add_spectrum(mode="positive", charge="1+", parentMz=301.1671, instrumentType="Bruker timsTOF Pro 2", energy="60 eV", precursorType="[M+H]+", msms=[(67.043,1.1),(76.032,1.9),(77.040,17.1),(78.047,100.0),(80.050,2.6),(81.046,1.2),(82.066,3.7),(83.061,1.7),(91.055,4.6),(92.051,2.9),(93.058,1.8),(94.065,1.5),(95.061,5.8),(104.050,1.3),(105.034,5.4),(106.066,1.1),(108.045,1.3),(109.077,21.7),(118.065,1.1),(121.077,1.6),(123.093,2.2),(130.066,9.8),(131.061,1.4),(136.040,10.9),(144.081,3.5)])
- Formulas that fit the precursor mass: C8H22ClFN8O (+3.0 ppm), C10H22F2N4O4 (-3.6 ppm), C16H20N4O2 (+4.0 ppm); 25 CHNOPSFCl formulas within 10 ppm
- Elemental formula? C16H20N4O2
- Any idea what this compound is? 4-(1-methyl-1H-pyrazol-5-yl)-1-[(2-nitrophenyl)methyl]piperidine
- Top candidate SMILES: Cn1nccc1C1CCN(Cc2ccccc2[N+](=O)[O-])CC1
